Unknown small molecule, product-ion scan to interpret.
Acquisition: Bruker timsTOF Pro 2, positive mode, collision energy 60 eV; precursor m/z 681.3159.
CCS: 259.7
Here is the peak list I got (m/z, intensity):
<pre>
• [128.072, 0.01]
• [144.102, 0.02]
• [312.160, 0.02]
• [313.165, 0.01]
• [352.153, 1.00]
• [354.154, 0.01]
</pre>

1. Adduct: [2M+Na]+
2. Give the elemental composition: C19H23NO4
3. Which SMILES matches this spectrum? c1cc(C(=O)N2CC(OC)CC2CO)oc1-c1ccc(CC)cc1
